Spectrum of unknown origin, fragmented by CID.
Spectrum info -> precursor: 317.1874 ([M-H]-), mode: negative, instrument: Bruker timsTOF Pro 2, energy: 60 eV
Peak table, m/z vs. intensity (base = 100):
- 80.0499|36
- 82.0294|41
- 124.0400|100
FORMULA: C18H26N2O3
SMILES: Cc1cc(O)cc(=O)n1CCC(=O)N1CC(C)(C)C2CCCC21
